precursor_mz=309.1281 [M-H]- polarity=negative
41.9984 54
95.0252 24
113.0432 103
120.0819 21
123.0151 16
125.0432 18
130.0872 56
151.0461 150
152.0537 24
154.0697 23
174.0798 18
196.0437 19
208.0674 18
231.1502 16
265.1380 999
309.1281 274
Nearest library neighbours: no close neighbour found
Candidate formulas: C15H22N2O3S (+0.8 ppm), C14H24ClFO4 (+2.1 ppm), C13H24FO5P (+2.7 ppm), C10H23ClN6OS (+3.6 ppm), C16H15FN6 (+3.7 ppm); 19 CHNOPSFCl formulas within 5 ppm
Molecular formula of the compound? C15H22N2O3S
Structure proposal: CCCCNCC(=O)Nc1sc2c(c1C(=O)O)CCCC2
Instrument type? Orbitrap ID-X, MSn scans merged into one pseudo-MS2
CE: stepped or merged NCE 20/30/40/60
